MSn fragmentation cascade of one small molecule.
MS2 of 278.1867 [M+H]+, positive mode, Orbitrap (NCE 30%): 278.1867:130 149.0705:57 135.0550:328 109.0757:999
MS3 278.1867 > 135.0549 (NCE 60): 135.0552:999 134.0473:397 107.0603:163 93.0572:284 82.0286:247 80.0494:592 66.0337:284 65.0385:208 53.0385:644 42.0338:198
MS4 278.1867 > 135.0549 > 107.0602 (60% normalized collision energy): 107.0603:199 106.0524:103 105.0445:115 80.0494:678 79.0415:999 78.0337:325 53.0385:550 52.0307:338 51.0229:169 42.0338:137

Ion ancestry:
C15H24N3O2+ -(C8H17NO)-> C7H7N2O+ -(CO)-> C6H7N2+
FORMULA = C15H23N3O2
SMILES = c1cc(NC(=O)NC2CC(C)(C)OC2(C)C)cc(C)n1
